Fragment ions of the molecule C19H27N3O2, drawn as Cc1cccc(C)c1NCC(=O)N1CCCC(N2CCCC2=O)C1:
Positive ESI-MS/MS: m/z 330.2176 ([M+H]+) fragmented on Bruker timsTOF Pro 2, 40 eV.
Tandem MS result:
84.081 280 <C5H10N+>; 105.070 83 <C8H9+>; 134.097 1000 <C9H12N+>; 169.134 465 <C9H17N2O+>
Collision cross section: 177.6
